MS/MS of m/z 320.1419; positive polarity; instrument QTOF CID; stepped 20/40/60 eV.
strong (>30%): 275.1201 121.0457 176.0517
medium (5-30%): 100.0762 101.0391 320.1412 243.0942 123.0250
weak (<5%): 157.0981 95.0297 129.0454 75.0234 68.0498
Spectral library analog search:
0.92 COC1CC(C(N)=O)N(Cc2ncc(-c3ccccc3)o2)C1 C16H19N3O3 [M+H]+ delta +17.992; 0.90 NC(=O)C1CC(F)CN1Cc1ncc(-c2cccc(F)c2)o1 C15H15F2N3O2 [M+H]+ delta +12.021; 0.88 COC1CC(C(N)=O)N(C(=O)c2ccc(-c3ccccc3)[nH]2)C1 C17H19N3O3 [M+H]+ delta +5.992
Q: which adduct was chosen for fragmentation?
[M+H]+
Possible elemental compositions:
C16H18F5N (-4.1 ppm), C16H18FN3O3 (+4.4 ppm), C13H22FN3O3S (-6.2 ppm), C13H22ClF4NO (+6.3 ppm), C19H17N3O2 (+8.0 ppm); 43 CHNOPSFCl formulas within 10 ppm
Proposed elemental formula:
C16H18FN3O3
Annotate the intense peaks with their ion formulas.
275.1201 C15H16FN2O2+; 243.0942 C14H12FN2O+; 176.0517 C10H7FNO+; 157.0981 C7H13N2O2+; 100.0762 C5H10NO+
Putative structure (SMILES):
COC1CC(C(N)=O)N(Cc2ncc(-c3cccc(F)c3)o2)C1
What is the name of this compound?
(2S,4S)-1-{[5-(3-fluorophenyl)-1,3-oxazol-2-yl]methyl}-4-methoxypyrrolidine-2-carboxamide
